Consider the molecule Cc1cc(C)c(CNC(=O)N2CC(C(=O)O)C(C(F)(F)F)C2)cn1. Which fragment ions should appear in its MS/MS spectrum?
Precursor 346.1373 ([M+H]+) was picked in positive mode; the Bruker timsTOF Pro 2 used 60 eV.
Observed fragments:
"#","peak_mz","height"
"1","77.039","72"
"2","91.055","46"
"3","92.050","30"
"4","93.070","33"
"5","104.050","21"
"6","105.057","39"
"7","106.065","32"
"8","108.081","31"
"9","120.081","999"
"10","163.087","314"
CCS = 176.8
